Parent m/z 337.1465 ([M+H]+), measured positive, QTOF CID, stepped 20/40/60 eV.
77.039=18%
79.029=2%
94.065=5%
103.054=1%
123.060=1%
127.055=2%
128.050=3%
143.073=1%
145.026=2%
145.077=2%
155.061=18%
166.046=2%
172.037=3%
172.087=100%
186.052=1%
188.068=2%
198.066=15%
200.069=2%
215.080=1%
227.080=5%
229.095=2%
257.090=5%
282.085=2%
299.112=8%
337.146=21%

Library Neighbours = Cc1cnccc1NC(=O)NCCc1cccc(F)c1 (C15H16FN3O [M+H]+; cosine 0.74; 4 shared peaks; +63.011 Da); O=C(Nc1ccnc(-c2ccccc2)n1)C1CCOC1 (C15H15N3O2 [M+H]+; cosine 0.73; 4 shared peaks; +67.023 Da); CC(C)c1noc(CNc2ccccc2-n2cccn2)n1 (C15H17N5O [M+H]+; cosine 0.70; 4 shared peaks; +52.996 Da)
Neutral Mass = 336.1386
Candidate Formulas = C11H19ClF2N8 (+0.9 ppm), C19H17FN4O (+1.7 ppm), C16H21FN4OS (-8.3 ppm); 59 CHNOPSFCl formulas within 10 ppm
Formula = C19H17FN4O
Fragments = 172.087 C10H10N3+, 155.061 C10H7N2+, 77.039 C6H5+
Diagnostic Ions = 77.039 = phenyl
Name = 3-[2-(4-fluorophenyl)ethyl]-1-(6-phenylpyridazin-3-yl)urea
Smiles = O=C(NCCc1ccc(F)cc1)Nc1ccc(-c2ccccc2)nn1
